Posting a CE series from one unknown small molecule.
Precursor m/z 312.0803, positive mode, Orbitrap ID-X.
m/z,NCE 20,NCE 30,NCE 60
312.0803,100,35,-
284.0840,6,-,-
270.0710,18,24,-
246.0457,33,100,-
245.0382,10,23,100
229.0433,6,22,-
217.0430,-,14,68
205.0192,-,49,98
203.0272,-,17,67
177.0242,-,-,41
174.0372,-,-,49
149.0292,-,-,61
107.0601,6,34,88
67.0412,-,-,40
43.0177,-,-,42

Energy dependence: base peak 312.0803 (C16H14N3O2S+) at low CE -> 245.0382 (C12H9N2O2S+) at high CE.
1. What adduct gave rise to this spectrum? [M+H]+
2. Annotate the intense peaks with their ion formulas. 270.0710 C14H12N3OS+, 246.0457 C12H10N2O2S+, 245.0382 C12H9N2O2S+, 229.0433 C12H9N2OS+, 217.0430 C11H9N2OS+, 203.0272 C10H7N2OS+, 67.0412 C4H5N+
3. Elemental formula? C16H13N3O2S
4. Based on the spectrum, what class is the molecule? Thienopyrimidines
5. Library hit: 2-methyl-5-(5-methyl-2-furanyl)-3-(1-pyrrolyl)-4-thieno[2,3-d]pyrimidinone
6. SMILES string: Cc1ccc(-c2csc3nc(C)n(-n4cccc4)c(=O)c23)o1
